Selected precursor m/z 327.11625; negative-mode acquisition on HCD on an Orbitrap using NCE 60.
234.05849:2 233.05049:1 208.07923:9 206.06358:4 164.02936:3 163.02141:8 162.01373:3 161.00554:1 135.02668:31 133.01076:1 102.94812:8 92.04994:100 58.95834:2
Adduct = [M-H]-
Neutral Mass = 328.1245
Candidate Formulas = C15H24ClF3S (-1.2 ppm), C18H20N2O2S (-3.1 ppm), C12H19F3N2O5 (-3.3 ppm), C18H17F5 (-4.6 ppm); 30 CHNOPSFCl formulas within 5 ppm
Formula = C18H20N2O2S
Fragments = 208.07923 C11H14NOS-; 135.02668 C8H7S-; 92.04994 C6H6N-
Smiles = CN(C)C(=O)c1cc2c(s1)CCC(C(=O)Nc1ccccc1)C2
Name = N2,N2-DIMETHYL-N5-PHENYL-4,5,6,7-TETRAHYDRO-1-BENZOTHIOPHENE-2,5-DICARBOXAMIDE
